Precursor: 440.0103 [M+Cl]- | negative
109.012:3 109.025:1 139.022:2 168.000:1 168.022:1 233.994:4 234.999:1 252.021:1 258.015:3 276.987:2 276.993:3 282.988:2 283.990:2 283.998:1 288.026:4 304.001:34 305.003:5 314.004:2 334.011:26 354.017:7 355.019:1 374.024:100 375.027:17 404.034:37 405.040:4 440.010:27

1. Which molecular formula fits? C17H15ClF3NO3S
2. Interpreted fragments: 404.034 C17H14ClF3NO3S-, 374.024 C16H12ClF3NO2S-, 354.017 C16H11ClF2NO2S-, 334.011 C16H10ClFNO2S-, 288.026 C15H11ClNOS-
3. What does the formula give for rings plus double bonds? 9
4. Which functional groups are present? amide, alcohol, benzene ring, thiophene, trifluoromethyl, aryl chloride
5. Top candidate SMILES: N(C(=O)c1cc2c(s1)CCOC2)C(CO)c1ccc(Cl)cc1C(F)(F)F
6. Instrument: Bruker timsTOF Pro 2
7. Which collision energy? 20/40/60 eV combined
8. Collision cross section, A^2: 266.1
